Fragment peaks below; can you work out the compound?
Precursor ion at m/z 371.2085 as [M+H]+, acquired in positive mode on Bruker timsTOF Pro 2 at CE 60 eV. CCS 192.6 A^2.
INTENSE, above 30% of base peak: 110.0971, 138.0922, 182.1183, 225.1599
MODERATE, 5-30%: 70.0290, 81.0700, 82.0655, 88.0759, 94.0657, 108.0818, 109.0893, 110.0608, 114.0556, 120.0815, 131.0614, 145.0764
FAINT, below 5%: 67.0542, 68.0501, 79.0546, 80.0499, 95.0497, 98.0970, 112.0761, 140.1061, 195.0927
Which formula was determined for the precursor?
C20H27N4O3+
Annotate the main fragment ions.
225.1599 C12H21N2O2+; 182.1183 C10H16NO2+; 138.0922 C8H12NO+; 120.0815 C8H10N+; 114.0556 C5H8NO2+; 110.0971 C7H12N+; 109.0893 C7H11N+; 82.0655 C5H8N+
MolecularFormula:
C20H26N4O3
Canonical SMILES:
C1CN(C(=O)C2CCN(C(C)C(=O)Nc3ccccc3C#N)CC2)CCO1
